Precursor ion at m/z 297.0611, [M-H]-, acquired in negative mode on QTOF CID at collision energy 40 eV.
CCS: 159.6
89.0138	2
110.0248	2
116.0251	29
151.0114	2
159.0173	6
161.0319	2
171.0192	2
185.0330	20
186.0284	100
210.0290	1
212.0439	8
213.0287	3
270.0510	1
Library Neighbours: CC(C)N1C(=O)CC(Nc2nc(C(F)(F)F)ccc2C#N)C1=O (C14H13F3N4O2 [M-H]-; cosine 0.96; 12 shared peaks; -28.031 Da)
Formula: C12H9F3N4O2
Fragments: 186.0284 C7H3F3N3-, 185.0330 C8H4F3N2-, 116.0251 C6H2N3-
Groups: imide; nitrile; pyridine; trifluoromethyl
Smiles: C(#N)c1ccc(C(F)(F)F)nc1NC1CC(=O)N(C)C1=O
